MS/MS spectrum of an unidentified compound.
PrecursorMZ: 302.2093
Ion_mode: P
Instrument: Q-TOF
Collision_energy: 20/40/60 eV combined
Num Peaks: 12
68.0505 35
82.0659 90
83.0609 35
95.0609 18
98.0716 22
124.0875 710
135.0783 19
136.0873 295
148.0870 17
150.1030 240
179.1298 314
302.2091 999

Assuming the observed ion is [M+H]+, M is 302.2093 - 1.0073 = 301.2020 Da.
A 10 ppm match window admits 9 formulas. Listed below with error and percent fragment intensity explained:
C15H23N7 +1.8 ppm, 92%
C12H24FN7O -2.0 ppm, 91%
C14H28ClN5 -4.3 ppm, 44%
C14H27N3O4 +6.2 ppm, 44%
C12H27N7S -9.4 ppm, 91%
Tied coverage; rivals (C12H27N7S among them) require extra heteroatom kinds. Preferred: C15H23N7, +1.8 ppm, RDBE 8.
Consistent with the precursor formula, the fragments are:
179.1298 C9H15N4+, loss of C6H9N3
150.1030 C8H12N3+, loss of C7H12N4
136.0873 C7H10N3+, loss of C8H14N4
124.0875 C6H10N3+, loss of C9H14N4
82.0659 C5H8N+, loss of C10H16N6
68.0505 C4H6N+, loss of C11H18N6
Which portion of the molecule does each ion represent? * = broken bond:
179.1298 *CNC1CCc2nc(CC)nn2C1
150.1030 *C1CCc2nc(CC)nn2C1
136.0873 *Cc1nnc(C2CC2)n1C
124.0875 *c1nnc(C2CC2)n1C
Best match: CCc1nc2n(n1)CC(NCc1nnc(C3CC3)n1C)CC2 [C15H23N7]
